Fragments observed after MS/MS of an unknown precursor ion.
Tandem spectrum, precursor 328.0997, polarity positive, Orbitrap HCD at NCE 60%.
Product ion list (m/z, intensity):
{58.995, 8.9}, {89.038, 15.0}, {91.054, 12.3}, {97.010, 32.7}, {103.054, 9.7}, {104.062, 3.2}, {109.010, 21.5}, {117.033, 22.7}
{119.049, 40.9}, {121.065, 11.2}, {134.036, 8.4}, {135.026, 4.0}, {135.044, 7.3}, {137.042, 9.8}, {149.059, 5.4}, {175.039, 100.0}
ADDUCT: [M+H]+
FORMULA: C18H17NO3S
SMILES: C1CC1(CNC(=O)c1cc2cccc(OC)c2o1)c1ccsc1
